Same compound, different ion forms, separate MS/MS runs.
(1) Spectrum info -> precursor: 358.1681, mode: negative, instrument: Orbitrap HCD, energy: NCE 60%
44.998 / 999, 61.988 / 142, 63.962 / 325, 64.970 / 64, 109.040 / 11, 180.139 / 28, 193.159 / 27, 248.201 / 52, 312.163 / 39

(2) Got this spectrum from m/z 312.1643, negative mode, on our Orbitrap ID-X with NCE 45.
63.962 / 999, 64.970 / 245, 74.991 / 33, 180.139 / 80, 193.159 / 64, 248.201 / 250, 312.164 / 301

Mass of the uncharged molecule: 313.1699 from 358.1681 as [M+HCOO]-; 313.1716 from 312.1643 as [M-H]-.
{"formula": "C16H27NO3S", "fragments": "from the [M+HCOO]- precursor, 312.163 C16H26NO3S-, 248.201 C16H26NO-, 64.970 HO2S-, 63.962 O2S-", "smiles": "O=S1(=O)CCC(NC(=O)C2CCC3CCCCC3C2)CC1"}
